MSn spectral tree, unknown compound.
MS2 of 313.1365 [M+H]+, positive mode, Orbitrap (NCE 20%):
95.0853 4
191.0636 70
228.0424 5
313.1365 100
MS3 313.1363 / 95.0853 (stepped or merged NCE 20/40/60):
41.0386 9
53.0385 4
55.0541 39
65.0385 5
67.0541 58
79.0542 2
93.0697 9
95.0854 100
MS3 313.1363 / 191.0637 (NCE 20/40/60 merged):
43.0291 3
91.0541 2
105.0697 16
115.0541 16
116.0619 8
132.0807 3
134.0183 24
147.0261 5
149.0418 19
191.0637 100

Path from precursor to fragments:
C18H21N2OS+, minus C11H10N2OS gives C7H11+
C18H21N2OS+, minus C8H10O gives C10H11N2S+
FORMULA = C18H20N2OS
SMILES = Cc1sc(NC(=O)C2CC3CCC2C3)nc1-c1ccccc1
